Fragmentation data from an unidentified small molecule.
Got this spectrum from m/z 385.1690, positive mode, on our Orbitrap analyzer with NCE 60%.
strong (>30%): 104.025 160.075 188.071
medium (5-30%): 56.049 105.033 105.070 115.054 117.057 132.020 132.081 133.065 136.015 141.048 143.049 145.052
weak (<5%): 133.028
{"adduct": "[M+H]+", "formula": "C20H24N4O2S", "smiles": "Cc1csc(N2CCN(C(=O)c3ccc(C(=O)NC4CC4)cc3)CC2C)n1"}
